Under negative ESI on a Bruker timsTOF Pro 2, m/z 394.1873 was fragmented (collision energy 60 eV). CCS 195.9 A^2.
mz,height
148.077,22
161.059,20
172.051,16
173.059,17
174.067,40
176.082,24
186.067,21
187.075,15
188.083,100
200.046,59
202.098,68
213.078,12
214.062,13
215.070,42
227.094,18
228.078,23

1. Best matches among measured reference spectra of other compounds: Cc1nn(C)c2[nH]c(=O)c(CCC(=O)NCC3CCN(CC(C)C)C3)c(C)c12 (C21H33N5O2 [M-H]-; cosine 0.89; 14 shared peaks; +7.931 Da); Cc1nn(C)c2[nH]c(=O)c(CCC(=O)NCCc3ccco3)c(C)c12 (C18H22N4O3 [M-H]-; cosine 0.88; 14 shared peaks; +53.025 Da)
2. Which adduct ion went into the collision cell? [M-H]-
3. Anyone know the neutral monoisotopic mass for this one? 395.1957
4. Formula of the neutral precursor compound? C21H25N5O3
5. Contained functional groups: amide; benzene ring; pyridine; pyrazole
6. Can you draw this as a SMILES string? CNC(=O)c1cccc(CNC(=O)CCc2c(C)c3c(C)nn(C)c3[nH]c2=O)c1
